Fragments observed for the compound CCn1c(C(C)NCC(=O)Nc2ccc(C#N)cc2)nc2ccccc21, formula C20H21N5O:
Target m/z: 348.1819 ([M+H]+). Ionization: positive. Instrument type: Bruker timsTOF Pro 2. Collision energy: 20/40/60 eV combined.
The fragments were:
{92.050, 76} = C6H6N+
{119.061, 129} = C7H7N2+
{132.069, 39} = C8H8N2+
{145.077, 334} = C9H9N2+
{147.093, 301} = C9H11N2+
{157.077, 22} = C10H9N2+
{158.085, 55} = C10H10N2+
{173.108, 1000} = C11H13N2+
{202.098, 20} = C11H12N3O+
{348.182, 94} = C20H22N5O+
Ion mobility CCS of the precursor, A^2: 192.5
